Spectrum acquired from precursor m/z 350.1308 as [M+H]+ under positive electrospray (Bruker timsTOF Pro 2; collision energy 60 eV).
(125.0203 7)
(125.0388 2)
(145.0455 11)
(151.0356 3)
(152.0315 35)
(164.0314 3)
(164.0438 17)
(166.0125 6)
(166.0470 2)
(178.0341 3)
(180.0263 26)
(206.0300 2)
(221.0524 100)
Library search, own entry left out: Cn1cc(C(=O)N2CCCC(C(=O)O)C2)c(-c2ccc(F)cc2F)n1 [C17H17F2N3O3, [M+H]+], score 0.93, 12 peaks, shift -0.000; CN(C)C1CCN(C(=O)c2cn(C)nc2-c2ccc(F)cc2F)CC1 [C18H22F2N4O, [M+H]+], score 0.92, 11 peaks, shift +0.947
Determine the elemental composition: C17H17F2N3O3
Determine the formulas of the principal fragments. 221.0524 C11H7F2N2O+; 178.0341 C9H4F2N2+; 164.0314 C9H4F2N+
Deduced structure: Cn1cc(C(=O)N2CCC(C(=O)O)CC2)c(-c2ccc(F)cc2F)n1
